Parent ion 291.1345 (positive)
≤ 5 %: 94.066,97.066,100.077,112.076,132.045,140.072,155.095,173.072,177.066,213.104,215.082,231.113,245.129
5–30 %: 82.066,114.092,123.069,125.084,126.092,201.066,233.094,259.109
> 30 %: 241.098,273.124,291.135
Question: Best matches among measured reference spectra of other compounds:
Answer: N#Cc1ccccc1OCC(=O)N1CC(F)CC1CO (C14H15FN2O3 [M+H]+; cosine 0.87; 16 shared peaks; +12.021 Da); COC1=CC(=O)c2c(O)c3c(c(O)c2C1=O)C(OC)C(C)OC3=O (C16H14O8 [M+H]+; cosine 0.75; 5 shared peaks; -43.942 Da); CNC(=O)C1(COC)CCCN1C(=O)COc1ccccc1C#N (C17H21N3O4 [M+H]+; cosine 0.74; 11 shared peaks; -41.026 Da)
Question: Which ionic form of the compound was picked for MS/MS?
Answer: [M+H]+
Question: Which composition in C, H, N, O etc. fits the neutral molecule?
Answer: C15H18N2O4
Question: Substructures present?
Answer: amide, alcohol, methoxy, nitrile, benzene ring, pyrrolidine
Question: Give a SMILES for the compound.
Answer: COC1CC(CO)N(C(=O)COc2ccccc2C#N)C1
Question: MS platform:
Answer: Bruker timsTOF Pro 2
Question: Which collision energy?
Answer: 20 eV
Question: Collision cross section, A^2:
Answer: 161.8
